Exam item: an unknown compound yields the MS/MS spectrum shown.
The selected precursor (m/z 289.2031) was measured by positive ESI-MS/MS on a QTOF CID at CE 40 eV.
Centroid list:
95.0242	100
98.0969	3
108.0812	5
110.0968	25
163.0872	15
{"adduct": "[M+H]+", "formula": "C16H24N4O", "smiles": "O=C(NC1(C2CCNC2)CC1)c1ccnn1C1CCCC1"}
